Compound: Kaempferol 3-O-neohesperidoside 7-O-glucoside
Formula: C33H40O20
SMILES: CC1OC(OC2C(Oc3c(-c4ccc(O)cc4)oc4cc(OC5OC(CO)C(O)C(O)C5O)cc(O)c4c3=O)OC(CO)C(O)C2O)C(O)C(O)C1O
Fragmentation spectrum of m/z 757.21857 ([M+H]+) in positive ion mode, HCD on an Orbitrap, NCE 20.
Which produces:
abundant (>30%) | 287.05542 [C15H11O6+]; 449.10788 [C21H21O11+]
less abundant (5-30%) | 85.02827 [C4H5O2+]; 129.05446 [C6H9O3+]
low abundance (<5%) | 71.04890 [C4H7O+]; 145.04929 [C6H9O4+]; 147.06514 [C6H11O4+]
